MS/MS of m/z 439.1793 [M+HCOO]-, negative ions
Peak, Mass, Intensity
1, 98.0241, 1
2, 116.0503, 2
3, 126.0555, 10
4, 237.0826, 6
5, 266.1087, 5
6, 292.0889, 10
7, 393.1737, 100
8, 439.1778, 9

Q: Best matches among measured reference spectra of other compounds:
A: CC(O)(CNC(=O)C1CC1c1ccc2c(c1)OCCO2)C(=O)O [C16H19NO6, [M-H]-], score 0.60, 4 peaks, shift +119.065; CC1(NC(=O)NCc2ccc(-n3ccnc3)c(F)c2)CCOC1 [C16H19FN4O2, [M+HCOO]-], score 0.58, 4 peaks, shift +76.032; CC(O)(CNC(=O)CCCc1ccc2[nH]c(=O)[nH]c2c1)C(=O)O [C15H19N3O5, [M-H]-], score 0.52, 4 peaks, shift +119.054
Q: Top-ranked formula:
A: C22H23FN4O2
Q: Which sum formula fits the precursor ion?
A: C23H24FN4O4-
Q: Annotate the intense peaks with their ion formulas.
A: 393.1737 C22H22FN4O2-; 292.0889 C17H11FN3O-; 126.0555 C6H8NO2-
Q: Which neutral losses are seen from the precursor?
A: CH2O2 (formic acid from the adduct) to 393.1737
Q: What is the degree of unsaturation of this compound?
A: 13
Q: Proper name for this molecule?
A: 1-{[3-(4-fluorophenyl)-1-phenyl-1H-pyrazol-4-yl]methyl}-3-[1-(hydroxymethyl)cyclobutyl]urea
Q: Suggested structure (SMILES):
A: O=C(NCc1cn(-c2ccccc2)nc1-c1ccc(F)cc1)NC1(CO)CCC1
Q: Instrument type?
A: Bruker timsTOF Pro 2
Q: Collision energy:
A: 20/40/60 eV combined
Q: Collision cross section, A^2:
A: 222.3
